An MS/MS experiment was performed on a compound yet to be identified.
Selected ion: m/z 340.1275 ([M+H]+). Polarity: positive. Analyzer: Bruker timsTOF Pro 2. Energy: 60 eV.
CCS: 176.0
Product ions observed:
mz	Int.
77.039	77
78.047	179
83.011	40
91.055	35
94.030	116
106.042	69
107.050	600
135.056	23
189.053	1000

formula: C16H16F3N3O2
groups: amide, benzene ring, pyrimidine, trifluoromethyl
name: 2,4-dimethyl-N-{[4-(2,2,2-trifluoroethoxy)phenyl]methyl}pyrimidine-5-carboxamide
smiles: Cc1ncc(C(=O)NCc2ccc(OCC(F)(F)F)cc2)c(C)n1
